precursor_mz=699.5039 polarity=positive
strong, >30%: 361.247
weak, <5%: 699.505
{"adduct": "[2M+Na]+", "formula": "C19H34N2O3", "fragments": "361.247 C19H34N2NaO3+", "instrument": "Bruker timsTOF Pro 2", "collision_energy": "stepped 20/40/60 eV", "ccs": "266.2"}
